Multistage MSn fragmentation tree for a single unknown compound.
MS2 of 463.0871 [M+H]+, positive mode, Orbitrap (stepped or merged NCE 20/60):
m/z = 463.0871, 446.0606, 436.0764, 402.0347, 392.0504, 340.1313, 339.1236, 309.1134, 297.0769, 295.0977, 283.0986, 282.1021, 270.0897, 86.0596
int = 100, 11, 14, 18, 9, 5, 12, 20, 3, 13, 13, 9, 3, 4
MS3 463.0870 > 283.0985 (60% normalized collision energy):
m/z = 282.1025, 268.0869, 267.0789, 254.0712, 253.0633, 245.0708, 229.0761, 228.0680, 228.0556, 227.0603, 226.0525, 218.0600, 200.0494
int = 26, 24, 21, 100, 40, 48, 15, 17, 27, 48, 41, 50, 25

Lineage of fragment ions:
C22H20BrN6O+ -(C4H9BrN2O)-> C18H11N4+
Molecular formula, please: C22H19BrN6O
Report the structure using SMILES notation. Nc1ncnc2nc(-c3ccc(N4CCOCC4)nc3)cc(-c3cccc(Br)c3)c12
